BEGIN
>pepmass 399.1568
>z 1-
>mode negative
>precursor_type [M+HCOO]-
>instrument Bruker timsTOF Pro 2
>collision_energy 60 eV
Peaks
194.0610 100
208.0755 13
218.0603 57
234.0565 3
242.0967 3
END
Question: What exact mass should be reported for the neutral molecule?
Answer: 354.1580
Question: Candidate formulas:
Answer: C13H28ClN4O3P (-0.4 ppm), C20H22N2O4 (+1.8 ppm), C17H32Cl2OS (+9.9 ppm); 67 CHNOPSFCl formulas within 10 ppm
Question: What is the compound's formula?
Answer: C20H22N2O4
Question: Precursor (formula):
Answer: C21H23N2O6-
Question: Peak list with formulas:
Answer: 218.0603 C15H8NO-; 208.0755 C14H10NO-; 194.0610 C13H8NO-
Question: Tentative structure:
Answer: COc1ccccc1-c1ccccc1C(=O)N1CC(O)C(CC(N)=O)C1
